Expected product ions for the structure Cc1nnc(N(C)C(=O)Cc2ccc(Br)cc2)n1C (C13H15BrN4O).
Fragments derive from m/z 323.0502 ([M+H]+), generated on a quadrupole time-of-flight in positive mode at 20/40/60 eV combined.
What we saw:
tall: 127.0983, 168.9652, 323.0506. medium: 90.0467, 114.0667, 125.0825, 209.9922. short: 112.0748.
Collision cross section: 169.5
